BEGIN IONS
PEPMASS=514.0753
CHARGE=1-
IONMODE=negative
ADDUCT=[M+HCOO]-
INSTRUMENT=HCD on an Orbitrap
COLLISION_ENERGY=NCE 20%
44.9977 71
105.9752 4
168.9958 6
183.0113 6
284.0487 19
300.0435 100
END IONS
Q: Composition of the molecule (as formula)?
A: C22H19N3O5S2
Q: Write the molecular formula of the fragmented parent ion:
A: C23H20N3O7S2-
Q: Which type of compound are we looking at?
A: Benzimidazoles
Q: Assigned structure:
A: COc1cc2ncn(-c3cc(OCc4ccccc4S(C)(=O)=O)c(C#N)s3)c2cc1OC
